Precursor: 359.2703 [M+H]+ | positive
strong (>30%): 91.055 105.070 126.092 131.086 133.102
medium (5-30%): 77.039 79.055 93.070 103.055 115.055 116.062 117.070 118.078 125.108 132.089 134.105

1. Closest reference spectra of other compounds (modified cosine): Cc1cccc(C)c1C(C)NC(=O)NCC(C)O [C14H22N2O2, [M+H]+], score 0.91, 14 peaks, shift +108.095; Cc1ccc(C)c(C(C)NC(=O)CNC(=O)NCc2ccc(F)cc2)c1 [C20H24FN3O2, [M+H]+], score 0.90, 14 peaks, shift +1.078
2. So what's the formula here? C22H34N2O2
3. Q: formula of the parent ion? C22H35N2O2+
4. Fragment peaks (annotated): 133.102 C10H13+; 131.086 C10H11+; 126.092 C7H12NO+; 118.078 C9H10+; 117.070 C9H9+; 115.055 C9H7+; 105.070 C8H9+; 91.055 C7H7+
5. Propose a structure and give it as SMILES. Cc1cccc(C)c1C(C)NC(=O)C1CCC(NC(=O)C(C)(C)C)CC1
6. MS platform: Bruker timsTOF Pro 2
7. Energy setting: 60 eV
8. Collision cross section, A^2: 193.8
